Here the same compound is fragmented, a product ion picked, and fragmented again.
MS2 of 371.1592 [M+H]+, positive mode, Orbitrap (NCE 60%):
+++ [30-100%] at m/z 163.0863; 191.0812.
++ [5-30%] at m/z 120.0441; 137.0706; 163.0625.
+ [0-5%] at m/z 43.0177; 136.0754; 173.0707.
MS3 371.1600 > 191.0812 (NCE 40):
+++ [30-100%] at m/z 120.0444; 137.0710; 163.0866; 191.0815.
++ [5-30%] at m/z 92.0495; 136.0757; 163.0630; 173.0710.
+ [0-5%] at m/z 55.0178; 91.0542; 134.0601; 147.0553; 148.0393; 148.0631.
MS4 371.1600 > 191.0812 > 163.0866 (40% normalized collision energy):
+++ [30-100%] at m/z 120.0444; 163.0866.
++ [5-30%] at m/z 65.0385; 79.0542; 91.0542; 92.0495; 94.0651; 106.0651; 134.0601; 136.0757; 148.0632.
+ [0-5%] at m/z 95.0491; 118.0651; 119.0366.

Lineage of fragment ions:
C20H23N2O5+ -(C10H12O3)-> C10H11N2O2+ -(CO)-> C9H11N2O+
FORMULA	C20H22N2O5
SMILES	c1c(NCCC(=O)c2ccc(OC)c(OC)c2)ccc2c1OC(C)C(=O)N2
NAME	7-{[3-(3,4-dimethoxyphenyl)-3-oxopropyl]amino}-2-methyl-2H-1,4-benzoxazin-3(4H)-one
